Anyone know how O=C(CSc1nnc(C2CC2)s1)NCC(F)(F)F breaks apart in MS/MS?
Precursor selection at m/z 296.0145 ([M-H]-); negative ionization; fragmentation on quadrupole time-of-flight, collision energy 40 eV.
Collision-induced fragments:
68.9972(0.11) (CF3-)
76.0001(0.09) (C2F2N-)
89.9472(0.13)
100.0214(0.02) (C4H3FNO-)
103.9951(0.16) (C3F2NO-)
123.0180(0.68)
156.9899(1.00) (C5H5N2S2-)
182.0193(0.30)
202.0257(0.13)
202.0353(0.02)
222.0317(0.28)
